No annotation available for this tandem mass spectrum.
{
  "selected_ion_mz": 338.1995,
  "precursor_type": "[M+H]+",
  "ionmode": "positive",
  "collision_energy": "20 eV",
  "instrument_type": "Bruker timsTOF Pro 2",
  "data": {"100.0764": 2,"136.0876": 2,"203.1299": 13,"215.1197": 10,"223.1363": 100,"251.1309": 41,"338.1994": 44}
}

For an [M+H]+ ion, the uncharged species has mass 338.1995 - 1.0073 = 337.1922 Da.
Considering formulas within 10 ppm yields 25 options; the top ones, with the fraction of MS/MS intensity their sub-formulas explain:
C17H28N3O2P +0.9 ppm, 100%
C16H24FN5O2 +2.4 ppm, 100%
C19H23N5O +5.8 ppm, 100%
C19H23N5O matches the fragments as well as C16H24FN5O2; still, the formula is C16H24FN5O2 (+2.4 ppm, RDBE 7).
Explaining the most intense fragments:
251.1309 C12H16FN4O+, loss of morpholine (C4H9NO)
223.1363 C11H16FN4+, loss of C5H9NO2
215.1197 C10H16FN2O2+, loss of C6H9N3
The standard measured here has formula C16H24FN5O2 and structure O=C(C1CC(F)CN1Cc1nnc2n1CCCC2)N1CCOCC1.
